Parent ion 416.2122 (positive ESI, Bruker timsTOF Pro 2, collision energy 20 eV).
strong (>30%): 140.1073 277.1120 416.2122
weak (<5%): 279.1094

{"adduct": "[M+H]+", "candidate_formulas": "C21H29N5O2S (+1.8 ppm), C16H30ClN9S (+3.8 ppm), C15H32Cl2FN7O (+4.8 ppm), C17H33Cl2F2N5 (-7.7 ppm); 87 CHNOPSFCl formulas within 10 ppm", "formula": "C21H29N5O2S", "precursor_ion": "C21H30N5O2S+", "fragments": "277.1120 C13H17N4OS+, 140.1073 C8H14NO+", "rdbe": "10", "smiles": "Cc1cccc(-n2c(SCCNC(=O)C3CCCC3)nnc2N2CCOCC2)c1"}
